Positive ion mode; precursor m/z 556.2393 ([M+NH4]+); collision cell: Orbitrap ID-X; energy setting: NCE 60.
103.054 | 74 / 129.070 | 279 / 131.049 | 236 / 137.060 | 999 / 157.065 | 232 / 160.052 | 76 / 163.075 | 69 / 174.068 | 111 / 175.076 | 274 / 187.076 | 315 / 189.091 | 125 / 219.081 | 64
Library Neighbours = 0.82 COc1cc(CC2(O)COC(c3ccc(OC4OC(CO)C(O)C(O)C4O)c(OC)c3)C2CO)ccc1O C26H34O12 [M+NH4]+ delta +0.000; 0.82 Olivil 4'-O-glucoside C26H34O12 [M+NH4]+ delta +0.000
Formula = C26H34O12
Fragments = 187.076 C12H11O2+; 175.076 C11H11O2+; 137.060 C8H9O2+; 131.049 C9H7O+; 129.070 C10H9+
Np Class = Shikimates and Phenylpropanoids > Lignans
Groups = phenol, alcohol, methoxy, glycoside, benzene ring
Name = challenge-125
Smiles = COc1cc(C(O)C2COC(c3ccc(OC4OC(CO)C(O)C(O)C4O)c(OC)c3)C2CO)ccc1O
